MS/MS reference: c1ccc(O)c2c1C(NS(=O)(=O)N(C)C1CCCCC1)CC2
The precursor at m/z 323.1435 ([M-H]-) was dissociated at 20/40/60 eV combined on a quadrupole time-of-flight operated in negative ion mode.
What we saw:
77.966 53
78.974 140
103.056 27
109.008 40
130.042 79
131.049 460
144.045 24
146.061 250
147.045 29
191.086 557
210.023 294
323.144 999
